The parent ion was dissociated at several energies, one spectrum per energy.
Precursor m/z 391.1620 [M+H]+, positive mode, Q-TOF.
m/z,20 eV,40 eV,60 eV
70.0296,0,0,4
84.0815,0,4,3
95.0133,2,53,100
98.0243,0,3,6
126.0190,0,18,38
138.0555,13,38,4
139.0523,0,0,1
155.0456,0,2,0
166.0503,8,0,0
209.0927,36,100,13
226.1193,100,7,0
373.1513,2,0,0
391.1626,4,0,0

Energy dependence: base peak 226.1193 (C10H16N3O3+) at low CE -> 95.0133 (C5H3O2+) at high CE.
Q: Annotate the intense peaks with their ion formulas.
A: 226.1193 C10H16N3O3+, 209.0927 C10H13N2O3+, 138.0555 C7H8NO2+, 126.0190 C5H4NO3+, 95.0133 C5H3O2+
Q: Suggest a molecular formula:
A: C18H22N4O6
Q: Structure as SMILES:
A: COc1cc(C(=O)N2CCCC2CNC(=O)C(C)NC(=O)c2ccco2)on1
Q: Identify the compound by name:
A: (2S)-2-[(furan-2-yl)formamido]-N-{[1-(3-methoxy-1,2-oxazole-5-carbonyl)pyrrolidin-2-yl]methyl}propanamide
